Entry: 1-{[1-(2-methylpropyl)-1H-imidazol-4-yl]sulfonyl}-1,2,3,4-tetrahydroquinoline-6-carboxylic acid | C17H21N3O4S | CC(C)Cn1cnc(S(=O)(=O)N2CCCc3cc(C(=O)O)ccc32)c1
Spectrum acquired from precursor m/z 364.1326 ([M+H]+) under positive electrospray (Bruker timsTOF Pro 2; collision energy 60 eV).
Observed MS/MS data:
104.0501 2
115.0545 4
117.0577 15
118.0653 11
130.0657 10
131.0729 6
132.0810 67
144.0449 5
148.0527 2
158.0606 4
160.0762 11
176.0710 100
177.0785 32
